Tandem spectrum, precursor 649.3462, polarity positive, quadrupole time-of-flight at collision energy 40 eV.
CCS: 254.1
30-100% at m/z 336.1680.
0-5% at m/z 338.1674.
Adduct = [2M+Na]+
Formula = C18H23N3O2
Fragments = 336.1680 C18H23N3NaO2+
Rdbe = 9
